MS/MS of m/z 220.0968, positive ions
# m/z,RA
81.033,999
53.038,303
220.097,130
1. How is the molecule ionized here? [M+H]+
2. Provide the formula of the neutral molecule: C12H13NO3
3. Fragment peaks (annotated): 81.033 C5H5O+, 53.038 C4H5+
4. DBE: 7
5. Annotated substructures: carboxylic acid; furan
6. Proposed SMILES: c1(C)c(C(=O)O)cc(C)n1Cc1ccco1
7. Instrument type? Orbitrap ID-X, MSn scans merged into one pseudo-MS2
8. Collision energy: NCE 15/20/40/60 merged
